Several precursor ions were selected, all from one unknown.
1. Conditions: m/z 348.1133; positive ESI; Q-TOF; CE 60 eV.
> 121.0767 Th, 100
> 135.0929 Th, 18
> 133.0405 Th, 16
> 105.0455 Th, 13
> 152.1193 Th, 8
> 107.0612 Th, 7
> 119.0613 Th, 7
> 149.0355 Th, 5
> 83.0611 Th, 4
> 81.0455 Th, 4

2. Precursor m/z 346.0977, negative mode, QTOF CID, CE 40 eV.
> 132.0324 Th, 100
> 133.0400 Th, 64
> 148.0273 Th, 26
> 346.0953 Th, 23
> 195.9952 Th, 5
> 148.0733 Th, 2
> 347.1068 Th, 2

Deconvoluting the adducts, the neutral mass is 347.1060 from 348.1133 as [M+H]+; 347.1050 from 346.0977 as [M-H]-.
1. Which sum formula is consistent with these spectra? C15H17N5O3S
2. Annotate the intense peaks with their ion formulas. from the [M+H]+ precursor, 152.1193 C8H14N3+; 135.0929 C8H11N2+; 133.0405 C7H5N2O+; 121.0767 C7H9N2+; 105.0455 C6H5N2+
3. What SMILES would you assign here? C1CC(CNS(=O)(=O)c2ccc3[nH]c(=O)[nH]c3c2)Cc2nccn21
